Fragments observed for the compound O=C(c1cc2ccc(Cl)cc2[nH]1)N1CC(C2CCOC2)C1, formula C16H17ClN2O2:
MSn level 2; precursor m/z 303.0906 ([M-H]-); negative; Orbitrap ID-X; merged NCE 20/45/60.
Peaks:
```
41.9981, 0.18 "CNO-"
150.0107, 0.26
205.0167, 0.40 "C10H6ClN2O-"
303.0917, 1.00 "C16H16ClN2O2-"
```
